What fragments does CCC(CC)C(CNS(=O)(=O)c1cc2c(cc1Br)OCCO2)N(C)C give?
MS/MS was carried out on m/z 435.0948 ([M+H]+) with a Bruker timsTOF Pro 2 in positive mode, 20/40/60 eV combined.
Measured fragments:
142.1596:0.02 [C9H20N+] 156.9284:0.03 [C5H2BrO+] 184.9236:0.19 [C6H2BrO2+] 212.9548:0.67 [C8H6BrO2+] 228.9503:0.10 276.9169:0.35 [C8H6BrO4S+] 305.9441:0.10 [C9H9BrNO4S+] 435.0951:1.00 [C17H28BrN2O4S+]
CCS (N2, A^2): 191.3
